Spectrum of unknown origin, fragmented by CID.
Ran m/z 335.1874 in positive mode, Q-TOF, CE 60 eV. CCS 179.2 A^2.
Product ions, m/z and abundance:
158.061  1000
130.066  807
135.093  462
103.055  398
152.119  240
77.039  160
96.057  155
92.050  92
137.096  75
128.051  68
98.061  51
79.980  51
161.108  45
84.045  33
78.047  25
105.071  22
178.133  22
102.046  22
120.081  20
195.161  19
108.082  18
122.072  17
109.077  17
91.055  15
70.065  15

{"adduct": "[M+H]+", "formula": "C20H22N4O", "groups": "amide; aniline nitrogen; benzene ring; pyridine; indole; piperazine", "smiles": "Cc1ccnc(N2CCN(C(=O)c3c(C)[nH]c4ccccc34)CC2)c1"}
